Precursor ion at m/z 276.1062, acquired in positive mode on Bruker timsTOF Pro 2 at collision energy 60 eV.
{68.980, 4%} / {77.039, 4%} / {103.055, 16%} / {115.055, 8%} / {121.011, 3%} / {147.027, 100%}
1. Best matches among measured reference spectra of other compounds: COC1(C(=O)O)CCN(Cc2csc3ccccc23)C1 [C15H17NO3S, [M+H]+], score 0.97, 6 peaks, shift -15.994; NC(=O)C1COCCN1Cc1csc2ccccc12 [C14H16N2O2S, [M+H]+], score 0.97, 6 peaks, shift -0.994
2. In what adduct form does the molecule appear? [M+H-CH3OH]+
3. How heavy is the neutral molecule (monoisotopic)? 307.1242
4. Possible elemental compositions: C10H20F3NO6 (+2.8 ppm), C16H21NO3S (+3.0 ppm), C17H14FN5 (+5.9 ppm); 30 CHNOPSFCl formulas within 10 ppm
5. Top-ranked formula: C16H21NO3S
6. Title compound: 2-(1-benzothiophen-3-yl)-N-(2,2-dimethoxyethyl)-N-ethylacetamide
7. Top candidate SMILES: CCN(CC(OC)OC)C(=O)Cc1csc2ccccc12
